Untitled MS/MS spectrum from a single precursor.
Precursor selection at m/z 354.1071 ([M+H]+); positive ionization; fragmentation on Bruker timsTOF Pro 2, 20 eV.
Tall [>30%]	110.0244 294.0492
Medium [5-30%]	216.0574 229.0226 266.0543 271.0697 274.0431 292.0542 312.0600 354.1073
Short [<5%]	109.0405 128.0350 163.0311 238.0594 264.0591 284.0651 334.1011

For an [M+H]+ ion, the uncharged species has mass 354.1071 - 1.0073 = 353.0998 Da.
formula_candidates=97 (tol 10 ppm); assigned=C16H14F3N3O3; error=+3.1 ppm; rdbe=10
Peak-by-peak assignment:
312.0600 C13H9F3N3O3+, loss of propene (C3H6)
294.0492 C13H7F3N3O2+, loss of C3H8O
292.0542 C13H8F2N3O3+, loss of C3H7F
271.0697 C12H10F3N2O2+, loss of C4H5NO
266.0543 C12H7F3N3O+, loss of C4H8O2
229.0226 C9H4F3N2O2+, loss of C7H11NO
Which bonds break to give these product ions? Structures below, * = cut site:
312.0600 *Oc1ccc(-c2noc(-c3cc(C)on3)n2)c(C(F)(F)F)c1
294.0492 *c1ccc(-c2noc(-c3cc(C)on3)n2)c(C(F)(F)F)c1
271.0697 *c1nc(-c2ccc(OC(C)C)cc2C(F)(F)F)no1
229.0226 *Oc1ccc(-c2noc(*)n2)c(C(F)(F)F)c1
The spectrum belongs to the C16H14F3N3O3 compound Cc1cc(-c2nc(-c3ccc(OC(C)C)cc3C(F)(F)F)no2)no1.
Exact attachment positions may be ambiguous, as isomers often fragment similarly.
